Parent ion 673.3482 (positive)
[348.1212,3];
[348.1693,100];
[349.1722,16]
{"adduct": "[2M+Na]+", "formula": "C19H23N3O2", "groups": "amide; benzene ring; piperidine; pyrazole", "smiles": "O=C(c1ccccc1OC1CCC1)N1CCCC(c2ccn[nH]2)C1", "instrument": "Bruker timsTOF Pro 2", "collision_energy": "60 eV", "ccs": "241.5"}
